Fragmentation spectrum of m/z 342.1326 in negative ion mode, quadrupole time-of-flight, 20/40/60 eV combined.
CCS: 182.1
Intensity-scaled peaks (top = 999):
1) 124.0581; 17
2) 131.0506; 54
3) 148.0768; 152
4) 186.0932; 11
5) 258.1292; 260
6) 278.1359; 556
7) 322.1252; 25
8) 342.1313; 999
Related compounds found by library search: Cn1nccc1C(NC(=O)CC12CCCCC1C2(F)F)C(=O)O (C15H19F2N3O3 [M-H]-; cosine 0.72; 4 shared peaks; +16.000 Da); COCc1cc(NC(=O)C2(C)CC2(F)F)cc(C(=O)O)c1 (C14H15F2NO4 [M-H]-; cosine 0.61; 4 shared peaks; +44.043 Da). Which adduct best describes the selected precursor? [M-H]-. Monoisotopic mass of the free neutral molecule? 343.1395. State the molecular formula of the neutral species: C17H20F3NO3. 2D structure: O=C(CCc1ccc(C(=O)O)cc1)NC1CCC(C(F)(F)F)CC1.
